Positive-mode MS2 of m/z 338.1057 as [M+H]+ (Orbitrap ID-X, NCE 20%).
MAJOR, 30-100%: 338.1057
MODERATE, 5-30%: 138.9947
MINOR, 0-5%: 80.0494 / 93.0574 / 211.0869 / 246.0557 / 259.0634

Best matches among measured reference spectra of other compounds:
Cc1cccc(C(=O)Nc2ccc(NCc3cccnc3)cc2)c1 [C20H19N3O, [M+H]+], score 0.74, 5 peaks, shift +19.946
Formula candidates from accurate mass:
C11H18Cl2FN7 (-0.2 ppm), C19H16ClN3O (+0.7 ppm), C11H20ClN5O3S (+2.6 ppm), C13H20FNO6S (-3.3 ppm), C17H20FNOS2 (+4.1 ppm); 38 CHNOPSFCl formulas within 5 ppm
Molecular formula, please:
C19H16ClN3O
Which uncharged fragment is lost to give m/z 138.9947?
C12H13N3
Substance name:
2-chloro-N-{3-[(4-pyridinylmethyl)amino]phenyl}benzamide
Annotated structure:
O=C(Nc1cccc(NCc2ccncc2)c1)c1ccccc1Cl
